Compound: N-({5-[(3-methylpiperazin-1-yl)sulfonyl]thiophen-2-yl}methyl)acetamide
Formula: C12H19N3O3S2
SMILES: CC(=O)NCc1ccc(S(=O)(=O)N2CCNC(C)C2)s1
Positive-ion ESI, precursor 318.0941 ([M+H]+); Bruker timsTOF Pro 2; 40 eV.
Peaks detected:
+++ [above 30% of base peak]	85.0764 [C4H9N2+]; 97.0111 [C5H5S+]; 97.0764 [C5H9N2+]
++ [5-30%]	70.0652 [C4H8N+]; 98.0836 [C5H10N2+]; 99.0916 [C5H11N2+]; 112.0222 [C5H6NS+]
+ [below 5%]	78.0339; 99.0083; 128.0172 [C5H6NOS+]; 138.0363 [C7H8NS+]; 193.0823
